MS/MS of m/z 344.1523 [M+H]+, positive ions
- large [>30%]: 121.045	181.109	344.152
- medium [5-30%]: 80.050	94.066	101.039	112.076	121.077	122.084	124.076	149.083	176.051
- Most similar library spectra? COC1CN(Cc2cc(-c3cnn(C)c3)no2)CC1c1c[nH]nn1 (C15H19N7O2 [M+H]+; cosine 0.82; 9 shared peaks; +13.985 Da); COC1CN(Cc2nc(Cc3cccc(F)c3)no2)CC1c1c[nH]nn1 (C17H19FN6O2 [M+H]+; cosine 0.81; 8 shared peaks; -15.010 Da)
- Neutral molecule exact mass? 343.1445
- Which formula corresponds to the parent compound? C17H18FN5O2
- Annotate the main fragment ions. 176.051 C10H7FNO+; 112.076 C6H10NO+
- Structure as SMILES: COC1CN(Cc2ncc(-c3cccc(F)c3)o2)CC1c1c[nH]nn1
- MS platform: Bruker timsTOF Pro 2
- CE: 20/40/60 eV combined
- CCS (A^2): 184.9
